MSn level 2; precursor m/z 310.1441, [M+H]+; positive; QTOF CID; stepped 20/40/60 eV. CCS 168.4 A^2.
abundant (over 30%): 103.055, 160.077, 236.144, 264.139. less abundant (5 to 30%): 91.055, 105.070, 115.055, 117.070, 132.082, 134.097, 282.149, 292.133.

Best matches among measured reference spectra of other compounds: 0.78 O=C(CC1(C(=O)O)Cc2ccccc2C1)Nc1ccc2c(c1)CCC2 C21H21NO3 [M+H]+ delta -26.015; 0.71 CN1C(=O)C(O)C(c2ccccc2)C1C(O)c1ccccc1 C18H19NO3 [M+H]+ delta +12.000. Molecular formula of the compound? C19H19NO3. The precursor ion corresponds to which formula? C19H20NO3+. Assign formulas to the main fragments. 292.133 C19H18NO2+, 282.149 C18H20NO2+, 264.139 C18H18NO+, 236.144 C17H18N+, 160.077 C10H10NO+, 117.070 C9H9+, 105.070 C8H9+, 103.055 C8H7+. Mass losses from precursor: H2O (water) to 292.133, CO (carbon monoxide) to 282.149, CH2O2 (formic acid (or H2O + CO)) to 264.139. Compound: 3-({bicyclo[4.2.0]octa-1,3,5-trien-7-yl}formamido)-2-methyl-2-phenylpropanoic acid. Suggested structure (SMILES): CC(CNC(=O)C1Cc2ccccc21)(C(=O)O)c1ccccc1.
